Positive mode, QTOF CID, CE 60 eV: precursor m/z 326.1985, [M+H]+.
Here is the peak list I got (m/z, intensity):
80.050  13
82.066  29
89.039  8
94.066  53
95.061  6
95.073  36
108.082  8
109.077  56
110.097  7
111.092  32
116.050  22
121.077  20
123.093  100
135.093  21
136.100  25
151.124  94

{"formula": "C18H23N5O", "smiles": "c1ccc(C#N)cc1CNC(=O)NC(C)Cc1c(C)nn(C)c1C", "name": "1-[(3-cyanophenyl)methyl]-3-[1-(1,3,5-trimethyl-1H-pyrazol-4-yl)propan-2-yl]urea"}
